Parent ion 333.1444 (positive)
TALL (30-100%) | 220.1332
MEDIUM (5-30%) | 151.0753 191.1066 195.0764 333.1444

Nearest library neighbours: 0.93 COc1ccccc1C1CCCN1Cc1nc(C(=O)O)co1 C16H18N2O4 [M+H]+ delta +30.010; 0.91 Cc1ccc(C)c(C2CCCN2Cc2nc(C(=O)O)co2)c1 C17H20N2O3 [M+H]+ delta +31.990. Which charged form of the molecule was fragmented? [M+H]+. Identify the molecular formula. C17H20N2O5. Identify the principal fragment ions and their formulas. 220.1332 C13H18NO2+; 195.0764 C9H11N2O3+; 191.1066 C12H15O2+; 151.0753 C9H11O2+. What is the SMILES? COc1ccc(OC)c(C2CCCN2Cc2nc(C(=O)O)co2)c1. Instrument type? Orbitrap ID-X. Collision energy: NCE 20.
